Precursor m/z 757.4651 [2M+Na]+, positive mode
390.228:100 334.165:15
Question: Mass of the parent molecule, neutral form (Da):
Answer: 367.2372
Question: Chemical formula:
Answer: C21H29N5O
Question: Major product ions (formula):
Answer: 334.165 C17H21N5NaO+
Question: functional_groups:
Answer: amide; pyridine; piperidine; pyrazole
Question: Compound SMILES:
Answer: CC(C)(C)n1nc(C(=O)Nc2ccc(N3CCCCC3)cn2)cc1C1CC1
Question: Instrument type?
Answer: Bruker timsTOF Pro 2
Question: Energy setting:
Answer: 60 eV
Question: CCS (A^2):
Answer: 293.2
